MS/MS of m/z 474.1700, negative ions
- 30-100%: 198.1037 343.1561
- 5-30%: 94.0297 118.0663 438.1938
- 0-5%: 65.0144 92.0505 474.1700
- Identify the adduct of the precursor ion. [M+Cl]-
- Give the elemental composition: C26H25N5O2
- SMILES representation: O=C(Nc1cc(C2CC2)nn1-c1ccccc1)NC(Cn1ccccc1=O)c1ccccc1
- Instrument: Orbitrap ID-X, MSn scans merged into one pseudo-MS2
- CE: NCE 15/20/40/60 merged
